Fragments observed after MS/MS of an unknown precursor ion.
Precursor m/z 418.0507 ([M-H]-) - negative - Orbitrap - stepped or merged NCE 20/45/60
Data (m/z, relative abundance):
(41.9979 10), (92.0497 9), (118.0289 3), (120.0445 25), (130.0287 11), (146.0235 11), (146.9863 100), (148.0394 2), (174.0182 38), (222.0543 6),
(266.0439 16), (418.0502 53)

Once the [M-H]- adduct is accounted for, M = 418.0507 + 1.0073 = 419.0580 Da.
Mass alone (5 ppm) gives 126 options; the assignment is C18H11F6NO4, error -3.0 ppm, RDBE 11.
Fragment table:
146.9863 C3F5O-, loss of C15H10FNO3
120.0445 C7H6NO-, loss of C11H4F6O3
92.0497 C6H6N-, loss of C12H4F6O4
41.9979 CNO-, loss of C17H10F6O3; cyanate
Structure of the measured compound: 4-(1,1,2,3,3,3-hexafluoropropoxy)-N-(1-oxo-1,3-dihydro-2-benzofuran-5-yl)benzamide, C18H11F6NO4, O=C(Nc1ccc2c(c1)COC2=O)c1ccc(OC(F)(F)C(F)C(F)(F)F)cc1.
